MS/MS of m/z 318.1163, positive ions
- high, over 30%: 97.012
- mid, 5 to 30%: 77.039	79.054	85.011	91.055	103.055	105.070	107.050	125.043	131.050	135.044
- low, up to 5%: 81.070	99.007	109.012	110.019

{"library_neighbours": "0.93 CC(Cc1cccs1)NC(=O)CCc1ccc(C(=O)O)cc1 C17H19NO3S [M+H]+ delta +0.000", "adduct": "[M+H]+", "candidate_formulas": "C17H19NO3S (+1.4 ppm), C8H20ClN5O6 (-3.7 ppm), C10H24NO6PS (+8.9 ppm); 49 CHNOPSFCl formulas within 10 ppm", "formula": "C17H19NO3S", "groups": "carboxylic acid; amide; benzene ring; thiophene", "smiles": "CC(CNC(=O)CCc1ccc(C(=O)O)cc1)c1cccs1", "instrument": "Bruker timsTOF Pro 2", "collision_energy": "60 eV", "ccs": "175.5"}
